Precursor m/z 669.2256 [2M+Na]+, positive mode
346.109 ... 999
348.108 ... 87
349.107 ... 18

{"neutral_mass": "323.1191", "formula": "C16H21NO4S", "instrument": "Bruker timsTOF Pro 2", "collision_energy": "20 eV", "ccs": "272.6"}
